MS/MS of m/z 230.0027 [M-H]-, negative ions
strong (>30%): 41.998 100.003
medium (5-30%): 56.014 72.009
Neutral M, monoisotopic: 231.0098. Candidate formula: C9H7ClFNO3. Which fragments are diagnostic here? 41.998 = cyanate. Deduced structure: O=C(O)CNC(=O)c1c(F)cccc1Cl. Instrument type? Orbitrap ID-X. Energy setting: NCE 60%.
